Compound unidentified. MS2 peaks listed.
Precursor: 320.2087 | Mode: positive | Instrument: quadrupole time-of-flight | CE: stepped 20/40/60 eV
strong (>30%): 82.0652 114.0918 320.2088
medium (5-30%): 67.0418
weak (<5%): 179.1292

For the [M+H]+ case the neutral comes to 320.2087 - 1.0073 = 319.2014 Da.
Of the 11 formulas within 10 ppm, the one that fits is C16H25N5O2 (+1.9 ppm, RDBE 7).
Taking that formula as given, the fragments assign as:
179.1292 C9H15N4+, loss of C7H11NO2
114.0918 C6H12NO+, loss of C10H14N4O
82.0652 C5H8N+, loss of C11H18N4O2
67.0418 C4H5N+, loss of C12H21N4O2
Identification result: 1-[(2S,4S)-4-methoxy-1-methylpyrrolidine-2-carbonyl]-4-(pyridazin-3-yl)-1,4-diazepane (C16H25N5O2) with SMILES COC1CC(C(=O)N2CCCN(c3cccnn3)CC2)N(C)C1.
